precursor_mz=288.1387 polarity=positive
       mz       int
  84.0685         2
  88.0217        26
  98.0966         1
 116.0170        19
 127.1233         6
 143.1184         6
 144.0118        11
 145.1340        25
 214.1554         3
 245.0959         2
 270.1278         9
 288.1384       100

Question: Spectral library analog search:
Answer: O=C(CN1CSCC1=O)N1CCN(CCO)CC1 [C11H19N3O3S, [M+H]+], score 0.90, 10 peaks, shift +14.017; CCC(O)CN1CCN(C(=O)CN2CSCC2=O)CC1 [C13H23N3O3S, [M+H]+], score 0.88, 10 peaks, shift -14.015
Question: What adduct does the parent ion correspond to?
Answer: [M+H]+
Question: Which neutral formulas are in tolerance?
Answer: C12H19ClFN5 (+0.4 ppm), C20H17NO (+1.4 ppm), C12H21N3O3S (+3.7 ppm), C9H19F2N3O5 (+7.5 ppm), C14H22ClNO3 (+9.1 ppm); 27 CHNOPSFCl formulas within 10 ppm
Question: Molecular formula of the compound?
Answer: C12H21N3O3S
Question: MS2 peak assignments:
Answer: 270.1278 C12H20N3O2S+; 145.1340 C7H17N2O+; 144.0118 C5H6NO2S+; 143.1184 C7H15N2O+; 127.1233 C7H15N2+; 116.0170 C4H6NOS+; 88.0217 C3H6NS+
Question: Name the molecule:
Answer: 3-{2-[4-(2-hydroxypropyl)piperazin-1-yl]-2-oxoethyl}-1,3-thiazolidin-4-one
Question: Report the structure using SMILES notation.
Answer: CC(O)CN1CCN(C(=O)CN2CSCC2=O)CC1
Question: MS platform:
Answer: Bruker timsTOF Pro 2
Question: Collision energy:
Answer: 20/40/60 eV combined
